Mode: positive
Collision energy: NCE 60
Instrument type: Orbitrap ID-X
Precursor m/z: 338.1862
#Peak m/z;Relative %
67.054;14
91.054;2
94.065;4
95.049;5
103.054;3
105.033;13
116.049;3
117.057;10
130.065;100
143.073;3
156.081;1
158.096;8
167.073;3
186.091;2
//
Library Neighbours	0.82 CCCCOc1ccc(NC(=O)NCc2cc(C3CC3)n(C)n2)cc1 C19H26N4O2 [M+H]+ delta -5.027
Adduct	[M+H]+
Candidate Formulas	C20H23N3O2 (-0.3 ppm), C11H25FN7O2P (-0.6 ppm), C17H27ClF3N (+1.5 ppm); 14 CHNOPSFCl formulas within 5 ppm
Formula	C20H23N3O2
Precursor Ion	C20H24N3O2+
Fragments	158.096 C11H12N+; 130.065 C9H8N+; 117.057 C8H7N+; 116.049 C8H6N+; 105.033 C7H5O+; 95.049 C6H7O+; 94.065 C6H8N+; 67.054 C5H7+
Groups	amide, nitrile, benzene ring
Smiles	CN(CCCc1cc(-c2ccccc2)no1)C(=O)C1(C#N)CCCC1
